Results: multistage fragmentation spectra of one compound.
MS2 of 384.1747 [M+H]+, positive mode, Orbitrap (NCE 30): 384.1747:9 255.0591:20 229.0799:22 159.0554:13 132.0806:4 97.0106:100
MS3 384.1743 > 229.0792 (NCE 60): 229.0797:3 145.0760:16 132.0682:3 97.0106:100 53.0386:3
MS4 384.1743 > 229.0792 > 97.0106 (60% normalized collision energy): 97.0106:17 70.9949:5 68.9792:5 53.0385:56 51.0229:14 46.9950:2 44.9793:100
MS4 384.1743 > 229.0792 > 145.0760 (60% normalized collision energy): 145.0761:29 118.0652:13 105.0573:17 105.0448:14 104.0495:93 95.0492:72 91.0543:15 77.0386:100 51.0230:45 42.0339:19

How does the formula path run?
C21H26N3O2S+ -(C8H13NO2)-> C13H13N2S+ -(C8H8N2)-> C5H5S+
C21H26N3O2S+ -(C8H13NO2)-> C13H13N2S+ -(C4H4S)-> C9H9N2+
Question: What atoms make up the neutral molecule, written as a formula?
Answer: C21H25N3O2S
Question: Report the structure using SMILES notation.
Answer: Cc1nc2cc(C(=O)NC(C)C3CCCCO3)ccc2n1Cc1ccsc1
